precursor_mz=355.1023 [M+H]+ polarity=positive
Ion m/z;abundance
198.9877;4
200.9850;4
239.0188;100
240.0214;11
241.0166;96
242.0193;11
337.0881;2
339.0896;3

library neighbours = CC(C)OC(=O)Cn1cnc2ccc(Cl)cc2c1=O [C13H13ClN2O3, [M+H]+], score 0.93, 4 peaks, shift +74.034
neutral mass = 354.0943
formula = C16H23BrN2O2
fragments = 239.0188 C10H12BrN2+; 198.9877 C7H8BrN2+
smiles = Cc1cc(N2CCCC2C2COCCC2(C)O)ncc1Br
instrument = Bruker timsTOF Pro 2
collision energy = 40 eV
ccs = 171.7
